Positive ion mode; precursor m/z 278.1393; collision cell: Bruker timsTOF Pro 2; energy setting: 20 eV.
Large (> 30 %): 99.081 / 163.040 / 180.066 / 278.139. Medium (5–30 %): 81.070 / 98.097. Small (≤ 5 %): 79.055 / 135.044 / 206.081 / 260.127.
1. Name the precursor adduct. [M+H]+
2. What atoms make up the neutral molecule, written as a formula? C15H19NO4
3. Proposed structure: COC(=O)c1cccc(C(=O)NC(C)C2CCCO2)c1
